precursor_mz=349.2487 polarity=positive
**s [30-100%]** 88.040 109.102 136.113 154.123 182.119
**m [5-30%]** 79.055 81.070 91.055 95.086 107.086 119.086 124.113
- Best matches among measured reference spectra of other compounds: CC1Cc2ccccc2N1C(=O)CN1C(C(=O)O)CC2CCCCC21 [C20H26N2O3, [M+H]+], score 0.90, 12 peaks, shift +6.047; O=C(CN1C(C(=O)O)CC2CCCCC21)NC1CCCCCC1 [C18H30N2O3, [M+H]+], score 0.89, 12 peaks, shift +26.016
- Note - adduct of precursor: [M+H]+
- Formula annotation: C20H32N2O3
- Top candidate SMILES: O=C(O)C1CC2CCCCC2N1CC(=O)N1CCCC2CCCCC21
- Which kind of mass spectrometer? Bruker timsTOF Pro 2
- Collision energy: 60 eV
- CCS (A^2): 187.9
